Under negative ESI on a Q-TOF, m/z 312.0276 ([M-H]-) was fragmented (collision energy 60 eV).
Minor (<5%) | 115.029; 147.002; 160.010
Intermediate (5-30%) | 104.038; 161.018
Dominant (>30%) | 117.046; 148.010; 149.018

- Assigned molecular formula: C15H11N3OS2
- Structure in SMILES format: c1csc(-c2cnc(CSc3nc4ccccc4[nH]3)o2)c1
